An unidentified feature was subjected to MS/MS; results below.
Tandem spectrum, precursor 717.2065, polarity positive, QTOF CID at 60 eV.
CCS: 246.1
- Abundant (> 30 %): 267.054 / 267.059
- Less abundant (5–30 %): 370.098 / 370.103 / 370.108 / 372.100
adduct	[2M+Na]+
formula	C17H18FN3O2S
name	N-{1-[(4-fluorophenyl)methyl]-2-oxo-1,2-dihydropyridin-3-yl}thiomorpholine-4-carboxamide
smiles	O=C(Nc1cccn(Cc2ccc(F)cc2)c1=O)N1CCSCC1
